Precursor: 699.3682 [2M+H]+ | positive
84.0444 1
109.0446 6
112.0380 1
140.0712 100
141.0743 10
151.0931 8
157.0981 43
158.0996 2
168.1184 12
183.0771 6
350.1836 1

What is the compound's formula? C18H24FN3O3
What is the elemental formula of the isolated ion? C36H49F2N6O6+
Determine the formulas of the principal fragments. 168.1184 C10H15FN+; 157.0981 C7H13N2O2+; 109.0446 C7H6F+
Fingerprint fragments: 109.0446 = fluorobenzyl
Give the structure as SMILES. CC(C)(CNC(=O)NCCCN1C(=O)CCC1=O)c1ccccc1F
Give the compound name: 3-[3-(2,5-dioxopyrrolidin-1-yl)propyl]-1-[2-(2-fluorophenyl)-2-methylpropyl]urea
MS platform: Bruker timsTOF Pro 2
CE: 60 eV
CCS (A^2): 269.3
